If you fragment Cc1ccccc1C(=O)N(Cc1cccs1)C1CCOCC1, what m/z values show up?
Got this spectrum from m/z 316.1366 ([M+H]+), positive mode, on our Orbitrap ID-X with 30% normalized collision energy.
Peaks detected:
97.0102;83
119.0488;29
135.0437;100
147.0437;4
152.0699;2
316.1363;2
